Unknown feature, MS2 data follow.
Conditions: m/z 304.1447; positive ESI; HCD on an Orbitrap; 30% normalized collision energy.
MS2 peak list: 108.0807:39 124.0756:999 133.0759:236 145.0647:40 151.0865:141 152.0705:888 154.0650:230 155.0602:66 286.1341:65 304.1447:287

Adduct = [M+H]+
Precursor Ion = C19H18N3O+
Neutral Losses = H2O (water) to 286.1341
Formula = C19H17N3O
Groups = amide, benzene ring, pyridine
Smiles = CCc1ccc(C(=O)NN=Cc2ccc3ccccc3c2)nc1
